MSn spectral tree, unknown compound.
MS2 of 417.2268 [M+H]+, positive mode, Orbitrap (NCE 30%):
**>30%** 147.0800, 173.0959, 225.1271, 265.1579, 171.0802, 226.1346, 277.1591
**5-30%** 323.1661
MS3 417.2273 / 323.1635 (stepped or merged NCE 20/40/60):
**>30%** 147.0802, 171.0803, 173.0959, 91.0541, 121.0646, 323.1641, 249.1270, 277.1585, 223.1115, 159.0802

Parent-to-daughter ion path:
C24H33O6+, minus C3H10O3 gives C21H23O3+
Anyone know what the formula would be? C24H32O6
What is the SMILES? CC1(C)OC2CC3C4CCC5=CC(=O)C=CC5(C)C4C(O)CC3(C)C2(C(=O)CO)O1
Putative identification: Desonide
